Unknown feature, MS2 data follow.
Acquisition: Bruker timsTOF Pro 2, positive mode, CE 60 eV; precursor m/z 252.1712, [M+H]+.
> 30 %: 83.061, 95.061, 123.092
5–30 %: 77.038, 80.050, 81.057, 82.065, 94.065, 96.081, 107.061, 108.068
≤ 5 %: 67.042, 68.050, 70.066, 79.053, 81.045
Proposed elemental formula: C13H21N3O2. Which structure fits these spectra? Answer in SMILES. COCC1CCN1C(=O)C(C)(C)c1cnn(C)c1.
